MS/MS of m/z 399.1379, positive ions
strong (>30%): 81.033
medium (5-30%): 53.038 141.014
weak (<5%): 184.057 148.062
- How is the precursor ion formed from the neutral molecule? [M+H]+
- Composition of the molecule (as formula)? C19H16F2N6O2
- Identify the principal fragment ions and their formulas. 184.057 C9H8F2NO+, 148.062 C6H6N5+, 141.014 C7H3F2O+, 81.033 C5H5O+, 53.038 C4H5+
- 2D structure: O=C(NCCn1ncc2c(NCc3ccco3)ncnc21)c1ccc(F)cc1F
- Instrument: Orbitrap ID-X
- CE: NCE 60%
